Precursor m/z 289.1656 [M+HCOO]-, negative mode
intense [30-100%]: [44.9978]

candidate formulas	C13H24O4 (-0.3 ppm)
formula	C13H24O4
fragments	44.9978 CHO2-
class	Fatty Acyls / Fatty alcohols
smiles	CC(C)CCCCC(O)C1CC(CO)OC1=O
instrument	Orbitrap ID-X
collision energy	NCE 15
